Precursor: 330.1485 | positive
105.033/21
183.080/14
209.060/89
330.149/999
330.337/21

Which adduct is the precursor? [M+H]+
Give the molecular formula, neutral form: C22H19NO2
Label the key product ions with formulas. 209.060 C14H9O2+
Best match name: 4-benzoyl-N-(2-ethylphenyl)benzamide
Which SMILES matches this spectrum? CCc1ccccc1NC(=O)c1ccc(C(=O)c2ccccc2)cc1
Instrument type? Orbitrap ID-X
Collision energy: 20% (normalized)
